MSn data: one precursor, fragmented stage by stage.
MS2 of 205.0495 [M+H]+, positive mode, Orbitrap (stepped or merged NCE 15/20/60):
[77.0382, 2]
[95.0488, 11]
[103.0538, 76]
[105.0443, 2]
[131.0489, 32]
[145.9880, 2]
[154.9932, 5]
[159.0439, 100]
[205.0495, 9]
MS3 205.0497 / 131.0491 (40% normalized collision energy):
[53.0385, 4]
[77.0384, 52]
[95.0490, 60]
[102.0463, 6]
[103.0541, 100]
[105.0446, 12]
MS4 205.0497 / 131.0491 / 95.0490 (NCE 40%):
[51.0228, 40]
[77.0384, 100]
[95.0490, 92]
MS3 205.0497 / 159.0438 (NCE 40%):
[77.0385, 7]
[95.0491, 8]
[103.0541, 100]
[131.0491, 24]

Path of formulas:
C11H9O4+, minus C2H2O3 gives C9H7O+, minus C3 gives C6H7O+
C11H9O4+, minus CH2O2 gives C10H7O2+
- Give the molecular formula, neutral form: C11H8O4
- Assigned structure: O=C(O)Cc1cc2ccccc2c(=O)o1
- Which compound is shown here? 2-(1-oxo-1H-isochromen-3-yl)acetic acid
